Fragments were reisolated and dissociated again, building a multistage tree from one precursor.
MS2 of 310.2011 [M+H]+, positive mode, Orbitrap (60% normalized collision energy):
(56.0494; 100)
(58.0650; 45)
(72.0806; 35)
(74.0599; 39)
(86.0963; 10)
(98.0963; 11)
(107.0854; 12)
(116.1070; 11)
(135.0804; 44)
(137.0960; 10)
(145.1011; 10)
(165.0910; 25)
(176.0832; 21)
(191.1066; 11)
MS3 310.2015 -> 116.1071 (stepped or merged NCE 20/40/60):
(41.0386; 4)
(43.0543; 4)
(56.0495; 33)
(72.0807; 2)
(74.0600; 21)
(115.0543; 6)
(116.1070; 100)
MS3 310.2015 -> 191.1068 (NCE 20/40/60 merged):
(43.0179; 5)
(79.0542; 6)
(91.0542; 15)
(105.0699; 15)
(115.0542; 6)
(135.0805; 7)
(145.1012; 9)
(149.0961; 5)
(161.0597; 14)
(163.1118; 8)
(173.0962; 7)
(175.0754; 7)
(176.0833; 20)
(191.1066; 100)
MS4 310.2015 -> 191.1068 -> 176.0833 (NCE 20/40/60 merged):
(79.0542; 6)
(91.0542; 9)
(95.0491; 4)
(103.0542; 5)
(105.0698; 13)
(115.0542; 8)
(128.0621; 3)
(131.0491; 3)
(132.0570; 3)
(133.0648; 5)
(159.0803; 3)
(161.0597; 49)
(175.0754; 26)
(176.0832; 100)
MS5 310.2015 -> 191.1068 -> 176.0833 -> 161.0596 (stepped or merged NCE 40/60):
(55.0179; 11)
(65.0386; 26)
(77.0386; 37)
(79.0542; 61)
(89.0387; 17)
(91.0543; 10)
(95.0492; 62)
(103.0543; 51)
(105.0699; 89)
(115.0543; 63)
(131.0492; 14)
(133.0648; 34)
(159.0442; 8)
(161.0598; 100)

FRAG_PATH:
C17H28NO4+ -(C11H14O3)-> C6H14NO+
C17H28NO4+ -(C5H13NO2)-> C12H15O2+ -(CH3)-> C11H12O2+ -(CH3)-> C10H9O2+
Proposed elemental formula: C17H27NO4. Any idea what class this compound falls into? Benzenoids > Phenol esters. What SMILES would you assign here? CC(=O)Oc1c(C)cc(OCC(O)CNC(C)C)c(C)c1C. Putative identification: Metipranolol.
